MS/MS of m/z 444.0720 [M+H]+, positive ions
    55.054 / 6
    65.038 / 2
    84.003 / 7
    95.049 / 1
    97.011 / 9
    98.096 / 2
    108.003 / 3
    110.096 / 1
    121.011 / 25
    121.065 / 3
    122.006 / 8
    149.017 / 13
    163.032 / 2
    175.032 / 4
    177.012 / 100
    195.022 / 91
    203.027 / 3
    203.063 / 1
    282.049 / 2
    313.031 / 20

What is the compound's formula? C17H21N3O5S3
Resolved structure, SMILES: CN(C(=O)c1cc(-c2cccs2)n(C2CCS(=O)(=O)C2)n1)C1CCS(=O)(=O)C1
Instrument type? Orbitrap ID-X
Collision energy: 60% (normalized)
